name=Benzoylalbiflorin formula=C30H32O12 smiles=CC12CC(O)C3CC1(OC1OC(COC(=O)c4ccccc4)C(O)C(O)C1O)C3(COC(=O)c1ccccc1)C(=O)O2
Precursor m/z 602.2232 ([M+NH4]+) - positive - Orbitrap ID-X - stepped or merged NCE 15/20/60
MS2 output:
105.0331 100 <C7H5O+>
319.1174 73 <C17H19O6+>
267.0862 28 <C13H15O6+>
197.0807 27 <C10H13O4+>
95.0486 15 <C6H7O+>
301.1071 14 <C17H17O5+>
133.0642 10 <C9H9O+>
81.0329 9 <C5H5O+>
249.0757 9 <C13H13O5+>
151.0750 8 <C9H11O2+>
105.0693 6 <C8H9+>
121.0641 6 <C8H9O+>
